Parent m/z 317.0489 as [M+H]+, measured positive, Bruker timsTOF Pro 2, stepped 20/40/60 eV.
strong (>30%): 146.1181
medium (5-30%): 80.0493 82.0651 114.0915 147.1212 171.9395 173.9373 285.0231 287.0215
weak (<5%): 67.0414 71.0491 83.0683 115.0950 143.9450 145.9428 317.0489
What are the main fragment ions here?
285.0231 C11H14BrN2O2+; 171.9395 C5H3BrNO+; 146.1181 C7H16NO2+; 114.0915 C6H12NO+; 82.0651 C5H8N+
What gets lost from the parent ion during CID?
CH4O (methanol) to 285.0231
What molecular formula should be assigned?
C12H17BrN2O3
Anyone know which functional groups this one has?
amide, methoxy, pyrrolidine, aryl bromide
Deduced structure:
COCC1CC(OC)CN1C(=O)c1cc(Br)c[nH]1
